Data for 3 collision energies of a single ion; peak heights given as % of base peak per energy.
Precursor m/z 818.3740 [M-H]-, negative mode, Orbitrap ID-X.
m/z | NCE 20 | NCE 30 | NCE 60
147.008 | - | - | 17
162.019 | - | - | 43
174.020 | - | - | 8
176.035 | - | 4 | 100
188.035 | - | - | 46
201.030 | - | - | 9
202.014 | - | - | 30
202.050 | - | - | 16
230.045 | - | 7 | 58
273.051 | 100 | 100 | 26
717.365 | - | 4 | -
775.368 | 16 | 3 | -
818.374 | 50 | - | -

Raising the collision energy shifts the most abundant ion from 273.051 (C13H9N2O5-) to 176.035 (C9H6NO3-).
1. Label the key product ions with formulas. 775.368 C41H47N10O6-, 273.051 C13H9N2O5-, 230.045 C12H8NO4-, 202.050 C11H8NO3-, 202.014 C10H4NO4-, 188.035 C10H6NO3-, 176.035 C9H6NO3-, 162.019 C8H4NO3-
2. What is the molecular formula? C42H49N11O7
3. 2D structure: C(CCCN1CCN(c2ccc(Nc3ncc4cc(C(=O)N(C)C)n(C5CCCC5)c4n3)nc2)CC1)NC(=O)COc1cccc2c1C(=O)N(C1CCC(=O)NC1=O)C2=O
4. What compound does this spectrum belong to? BSJ-04-132
